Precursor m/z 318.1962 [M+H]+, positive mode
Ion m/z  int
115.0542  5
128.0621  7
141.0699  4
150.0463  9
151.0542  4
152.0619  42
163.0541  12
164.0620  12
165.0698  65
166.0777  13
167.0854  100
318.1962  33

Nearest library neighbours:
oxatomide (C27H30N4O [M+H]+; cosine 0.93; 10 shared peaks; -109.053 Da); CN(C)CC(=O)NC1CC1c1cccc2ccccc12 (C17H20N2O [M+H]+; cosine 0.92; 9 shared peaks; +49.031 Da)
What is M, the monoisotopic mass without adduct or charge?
317.1892
Which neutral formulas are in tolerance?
C21H23N3 (-0.9 ppm), C13H27N5O2S (+1.2 ppm), C8H22F3N9O (-3.2 ppm), C18H24FN3O (-4.5 ppm), C10H25F2N5O4 (+4.6 ppm); 7 CHNOPSFCl formulas within 5 ppm
Formula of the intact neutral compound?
C21H23N3
Top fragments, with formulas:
167.0854 C13H11+; 166.0777 C13H10+; 165.0698 C13H9+
In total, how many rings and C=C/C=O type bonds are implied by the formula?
12
Putative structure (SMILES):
Cc1cnn(CC2CN(C(c3ccccc3)c3ccccc3)C2)c1
Instrument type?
Orbitrap ID-X, MSn scans merged into one pseudo-MS2
Collision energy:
merged NCE 20/30/40/60
